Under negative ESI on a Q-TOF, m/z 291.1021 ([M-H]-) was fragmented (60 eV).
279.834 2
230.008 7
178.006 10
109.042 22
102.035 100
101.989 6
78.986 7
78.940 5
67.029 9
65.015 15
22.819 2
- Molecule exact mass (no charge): 292.1091
- Possible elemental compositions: C14H17ClN4O (+1.0 ppm), C11H17F5O3 (-1.4 ppm), C19H16O3 (-1.9 ppm), C12H13FN6O2 (+3.3 ppm), C12H22ClN2O2P (-4.7 ppm); 39 CHNOPSFCl formulas within 10 ppm
- What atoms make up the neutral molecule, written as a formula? C14H17ClN4O
- Which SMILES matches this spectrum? CN(C)CC(NC(=O)c1cc[nH]n1)c1ccc(Cl)cc1
